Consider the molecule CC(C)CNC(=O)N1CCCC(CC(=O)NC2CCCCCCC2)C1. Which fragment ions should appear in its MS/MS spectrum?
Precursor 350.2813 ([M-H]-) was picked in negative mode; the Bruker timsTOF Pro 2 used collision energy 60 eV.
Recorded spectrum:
30-100% | 251.213 [C15H27N2O-]	141.102 [C7H13N2O-]
5-30% | 249.196 [C15H25N2O-]	124.076 [C7H10NO-]	92.050 [C6H6N-]	78.035 [C5H4N-]
0-5% | 82.030 [C4H4NO-]
Ion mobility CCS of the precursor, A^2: 194.3
